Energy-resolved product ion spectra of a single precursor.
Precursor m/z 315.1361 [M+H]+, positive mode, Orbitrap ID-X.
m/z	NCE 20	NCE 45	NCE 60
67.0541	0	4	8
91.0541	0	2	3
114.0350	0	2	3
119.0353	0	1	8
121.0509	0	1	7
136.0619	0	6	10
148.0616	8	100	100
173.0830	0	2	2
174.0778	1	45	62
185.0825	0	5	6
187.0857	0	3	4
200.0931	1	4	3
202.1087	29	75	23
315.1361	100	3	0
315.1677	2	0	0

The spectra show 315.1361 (C15H16FN6O+) as the strongest signal at low energy, with 148.0616 (C6H6N5+) taking its place at high energy.
Peak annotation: 202.1087 C10H12N5+, 174.0778 C8H8N5+, 148.0616 C6H6N5+. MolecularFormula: C15H15FN6O. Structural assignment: Fc1ccc(OCC2CCN(c3ncnc4nc[nH]c34)C2)nc1. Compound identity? 6-(3-{[(5-fluoropyridin-2-yl)oxy]methyl}pyrrolidin-1-yl)-9H-purine.
